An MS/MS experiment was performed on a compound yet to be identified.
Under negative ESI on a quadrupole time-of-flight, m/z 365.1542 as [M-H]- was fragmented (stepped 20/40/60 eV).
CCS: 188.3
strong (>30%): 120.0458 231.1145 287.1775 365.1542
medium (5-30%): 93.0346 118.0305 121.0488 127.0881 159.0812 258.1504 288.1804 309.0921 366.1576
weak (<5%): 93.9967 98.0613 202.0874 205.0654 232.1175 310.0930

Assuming [M-H]-, subtracting the adduct gives 365.1542 + 1.0073 = 366.1615 Da for the neutral.
Entry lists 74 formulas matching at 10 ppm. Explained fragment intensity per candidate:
C16H20F2N6O2 -0.3 ppm, 71%
C18H26N2O4S +0.4 ppm, 84%
C17H24FN4O2P -1.7 ppm, 76%
C12H27N6O3PS +3.2 ppm, 72%
C11H23FN8O3S +4.6 ppm, 66%
Most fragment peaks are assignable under C18H26N2O4S, so it is kept (+0.4 ppm, RDBE 7).
Fragments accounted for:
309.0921 C14H17N2O4S-, loss of C4H8
287.1775 C17H23N2O2-, loss of CH2O2S
258.1504 C16H20NO2-, loss of C2H5NO2S
231.1145 C13H15N2O2-, loss of C5H10O2S
120.0458 C7H6NO-, loss of C11H19NO3S
118.0305 C7H4NO-, loss of C11H21NO3S
93.0346 C6H5O-, loss of C12H20N2O3S
Substructures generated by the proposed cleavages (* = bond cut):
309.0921 *Oc1ccccc1C(*)NC(=O)C1CCCN(S(C)(=O)=O)C1
287.1775 *N1CCCC(C(=O)NC2CC(C)(C)Oc3ccccc32)C1
93.0346 *Oc1ccccc1*
The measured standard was N-(2,2-dimethyl-3,4-dihydro-2H-1-benzopyran-4-yl)-1-methanesulfonylpiperidine-3-carboxamide (C18H26N2O4S), SMILES CC1(C)CC(NC(=O)C2CCCN(S(C)(=O)=O)C2)c2ccccc2O1.
